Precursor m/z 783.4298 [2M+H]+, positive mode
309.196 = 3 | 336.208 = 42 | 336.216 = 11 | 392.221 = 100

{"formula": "C21H25N7O", "smiles": "O=C(C1CCN(c2ccc3nnnn3n2)CC1)N1CCCCCc2ccccc21", "instrument": "Bruker timsTOF Pro 2", "collision_energy": "40 eV", "ccs": "238.4"}
